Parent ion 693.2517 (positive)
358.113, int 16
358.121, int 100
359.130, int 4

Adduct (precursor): [2M+Na]+. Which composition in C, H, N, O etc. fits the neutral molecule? C16H21N3O3S. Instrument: Bruker timsTOF Pro 2. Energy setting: 40 eV. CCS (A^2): 265.4.
